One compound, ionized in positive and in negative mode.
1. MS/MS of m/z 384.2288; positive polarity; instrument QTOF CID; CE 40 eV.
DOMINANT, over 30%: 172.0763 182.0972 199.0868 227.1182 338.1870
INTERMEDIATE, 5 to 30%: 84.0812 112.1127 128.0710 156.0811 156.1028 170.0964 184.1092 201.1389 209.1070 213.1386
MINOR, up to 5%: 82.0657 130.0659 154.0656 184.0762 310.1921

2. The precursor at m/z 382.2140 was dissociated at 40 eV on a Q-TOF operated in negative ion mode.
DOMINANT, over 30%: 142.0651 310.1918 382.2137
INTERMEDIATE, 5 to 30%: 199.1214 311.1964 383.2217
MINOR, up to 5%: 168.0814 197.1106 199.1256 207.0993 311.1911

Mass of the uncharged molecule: 383.2215 from 384.2288 as [M+H]+, 383.2213 from 382.2140 as [M-H]-.
Question: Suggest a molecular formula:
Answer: C22H29N3O3
Question: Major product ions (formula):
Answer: from the [M-H]- precursor, 310.1918 C19H24N3O-; 142.0651 C10H8N-
Question: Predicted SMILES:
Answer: CCOC(=O)N1CCCC(C(=O)N2CCC(c3c[nH]c4ccccc34)CC2)C1
